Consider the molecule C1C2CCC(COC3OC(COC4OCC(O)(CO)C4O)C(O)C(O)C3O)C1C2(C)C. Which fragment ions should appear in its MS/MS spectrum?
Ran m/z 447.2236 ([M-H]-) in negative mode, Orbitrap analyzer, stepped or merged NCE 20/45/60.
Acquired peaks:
55.019:126 59.013:437 71.013:447 73.029:311 83.014:114 85.029:262 101.024:754 113.024:289 147.066:181 161.045:242 315.179:267 447.222:999
